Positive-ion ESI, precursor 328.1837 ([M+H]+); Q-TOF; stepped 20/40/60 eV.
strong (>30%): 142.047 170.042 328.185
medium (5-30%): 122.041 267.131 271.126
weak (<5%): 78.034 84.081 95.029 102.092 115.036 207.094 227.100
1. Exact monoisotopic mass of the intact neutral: 327.1758
2. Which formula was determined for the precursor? C16H24F2N3O2+
3. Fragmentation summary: 271.126 C13H17F2N2O2+, 267.131 C14H17F2N2O+, 227.100 C11H13F2N2O+, 170.042 C8H6F2NO+, 142.047 C7H6F2N+, 122.041 C7H5FN+, 78.034 C5H4N+
4. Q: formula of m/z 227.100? C11H13F2N2O+
5. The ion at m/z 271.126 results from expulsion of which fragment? C3H7N
6. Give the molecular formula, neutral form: C16H23F2N3O2
7. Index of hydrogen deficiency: 6
8. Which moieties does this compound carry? amide; alcohol; tertiary amine; pyridine; piperazine
9. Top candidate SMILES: CC1CN(C(=O)c2ccc(C(C)(F)F)nc2)CC(C)N1CCO
10. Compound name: 2-[(2R,6S)-4-[6-(1,1-difluoroethyl)pyridine-3-carbonyl]-2,6-dimethylpiperazin-1-yl]ethan-1-ol
